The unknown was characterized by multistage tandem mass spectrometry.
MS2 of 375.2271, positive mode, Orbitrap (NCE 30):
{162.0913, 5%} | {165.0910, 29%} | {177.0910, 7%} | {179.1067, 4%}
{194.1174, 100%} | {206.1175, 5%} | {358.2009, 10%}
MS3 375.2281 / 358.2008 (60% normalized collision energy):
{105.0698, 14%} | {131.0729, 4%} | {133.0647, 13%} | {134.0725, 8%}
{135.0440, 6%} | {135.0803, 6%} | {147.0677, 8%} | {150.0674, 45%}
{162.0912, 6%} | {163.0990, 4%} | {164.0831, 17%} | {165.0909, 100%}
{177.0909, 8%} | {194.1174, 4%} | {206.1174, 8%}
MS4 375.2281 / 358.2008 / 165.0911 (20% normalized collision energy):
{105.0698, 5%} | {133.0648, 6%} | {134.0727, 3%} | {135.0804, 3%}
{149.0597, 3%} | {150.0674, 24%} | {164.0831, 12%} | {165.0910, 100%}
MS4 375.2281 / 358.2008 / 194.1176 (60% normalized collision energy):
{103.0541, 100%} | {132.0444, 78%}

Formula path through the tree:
C21H31N2O4+, minus H3N gives C21H28NO4+, minus C11H15NO2 gives C10H13O2+
C21H31N2O4+, minus H3N gives C21H28NO4+, minus C10H12O2 gives C11H16NO2+
{"adduct": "[M+H]+", "formula": "C21H30N2O4", "smiles": "C(CN)c1cc(OC)c(OC)cc1Cc1cc(OC)c(OC)cc1CCN"}
